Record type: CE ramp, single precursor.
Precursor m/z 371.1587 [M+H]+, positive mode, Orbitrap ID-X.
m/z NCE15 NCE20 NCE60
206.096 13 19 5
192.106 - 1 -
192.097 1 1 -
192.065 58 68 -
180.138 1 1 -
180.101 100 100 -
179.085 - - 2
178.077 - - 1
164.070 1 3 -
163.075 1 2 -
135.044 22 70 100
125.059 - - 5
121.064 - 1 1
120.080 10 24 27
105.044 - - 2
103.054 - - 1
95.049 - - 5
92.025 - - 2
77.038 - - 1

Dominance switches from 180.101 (C10H14NO2+) to 135.044 (C8H7O2+) across the collision energy range.
For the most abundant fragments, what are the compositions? 192.065 C10H10NO3+; 180.101 C10H14NO2+; 135.044 C8H7O2+; 120.080 C8H10N+
Empirical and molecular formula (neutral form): C20H22N2O5
Tentative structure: COC(=O)C(Cc1ccccc1)NC(=O)CNC(=O)c1ccc(OC)cc1
